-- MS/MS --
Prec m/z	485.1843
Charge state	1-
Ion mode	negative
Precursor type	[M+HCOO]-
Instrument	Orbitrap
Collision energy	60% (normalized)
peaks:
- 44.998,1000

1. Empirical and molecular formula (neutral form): C23H25FN4O4
2. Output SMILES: COc1cc(OC)cc(C2(F)CCN(C(=O)c3ccc(=O)n(-c4cnn(C)c4)c3)CC2)c1
